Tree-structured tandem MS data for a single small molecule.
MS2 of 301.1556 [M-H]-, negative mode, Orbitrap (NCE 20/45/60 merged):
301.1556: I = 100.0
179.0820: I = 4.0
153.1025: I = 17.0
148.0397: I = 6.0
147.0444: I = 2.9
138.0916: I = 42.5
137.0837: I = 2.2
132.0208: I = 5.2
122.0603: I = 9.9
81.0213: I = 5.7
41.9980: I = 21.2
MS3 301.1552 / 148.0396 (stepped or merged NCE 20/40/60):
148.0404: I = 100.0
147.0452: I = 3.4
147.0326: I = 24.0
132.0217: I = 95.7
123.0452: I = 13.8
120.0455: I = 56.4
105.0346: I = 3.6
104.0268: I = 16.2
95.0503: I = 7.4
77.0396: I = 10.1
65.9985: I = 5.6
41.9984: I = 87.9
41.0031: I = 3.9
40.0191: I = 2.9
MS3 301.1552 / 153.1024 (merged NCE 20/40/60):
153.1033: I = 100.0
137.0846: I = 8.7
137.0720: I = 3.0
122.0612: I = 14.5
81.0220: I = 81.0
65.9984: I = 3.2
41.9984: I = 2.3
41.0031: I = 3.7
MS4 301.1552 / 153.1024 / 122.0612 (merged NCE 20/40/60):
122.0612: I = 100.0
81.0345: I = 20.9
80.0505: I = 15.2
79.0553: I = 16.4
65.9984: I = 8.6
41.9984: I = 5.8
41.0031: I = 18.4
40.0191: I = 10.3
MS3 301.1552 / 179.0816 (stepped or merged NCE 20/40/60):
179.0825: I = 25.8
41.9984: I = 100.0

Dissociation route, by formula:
C17H21N2O3-, minus C9H15NO gives C8H6NO2-
C17H21N2O3-, minus C9H8O2 gives C8H13N2O-, minus CH5N gives C7H8NO-
C17H21N2O3-, minus C8H10O gives C9H11N2O2-
Q: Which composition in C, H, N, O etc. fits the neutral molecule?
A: C17H22N2O3
Q: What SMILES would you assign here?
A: COc1ccc(CC(=O)NNC2=CC(=O)CC(C)(C)C2)cc1
